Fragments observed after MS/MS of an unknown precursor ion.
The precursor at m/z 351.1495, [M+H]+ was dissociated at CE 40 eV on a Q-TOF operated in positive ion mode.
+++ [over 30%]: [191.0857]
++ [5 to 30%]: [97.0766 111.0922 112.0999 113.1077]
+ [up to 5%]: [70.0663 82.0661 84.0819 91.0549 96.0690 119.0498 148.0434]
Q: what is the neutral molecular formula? C16H22N4O3S. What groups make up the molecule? tertiary amine, sulfonamide, benzene ring, piperazine. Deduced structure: Cc1ccccc1-c1nc(CN2CCN(S(C)(=O)=O)C(C)C2)no1.
